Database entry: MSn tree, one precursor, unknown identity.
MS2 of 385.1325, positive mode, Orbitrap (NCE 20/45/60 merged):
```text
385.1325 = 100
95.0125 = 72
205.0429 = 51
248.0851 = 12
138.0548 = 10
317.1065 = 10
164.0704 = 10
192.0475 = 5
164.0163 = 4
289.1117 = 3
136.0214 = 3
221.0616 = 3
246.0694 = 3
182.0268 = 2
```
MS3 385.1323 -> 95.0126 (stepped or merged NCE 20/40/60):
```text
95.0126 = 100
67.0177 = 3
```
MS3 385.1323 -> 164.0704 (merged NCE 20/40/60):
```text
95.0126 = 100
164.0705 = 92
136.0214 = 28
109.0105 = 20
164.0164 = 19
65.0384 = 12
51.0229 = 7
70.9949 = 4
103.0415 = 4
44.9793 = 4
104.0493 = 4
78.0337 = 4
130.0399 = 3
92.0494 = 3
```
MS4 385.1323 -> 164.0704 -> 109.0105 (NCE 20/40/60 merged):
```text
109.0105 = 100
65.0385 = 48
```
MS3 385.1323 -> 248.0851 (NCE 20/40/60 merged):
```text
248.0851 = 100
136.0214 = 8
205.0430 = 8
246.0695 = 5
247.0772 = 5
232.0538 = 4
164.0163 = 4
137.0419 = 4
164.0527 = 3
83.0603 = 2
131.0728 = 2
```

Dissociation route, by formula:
C19H21N4O3S+ -(C14H18N4OS)-> C5H3O2+
C19H21N4O3S+ -(C10H11N3OS)-> C9H10NO2+
C19H21N4O3S+ -(C7H7NO2)-> C12H14N3OS+
Q: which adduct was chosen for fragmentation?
[M+H]+
What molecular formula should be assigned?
C19H20N4O3S
Candidate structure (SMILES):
Cn1c(N2CCN(C(=O)c3ccco3)CC2)nc2sc3c(c2c1=O)CCC3
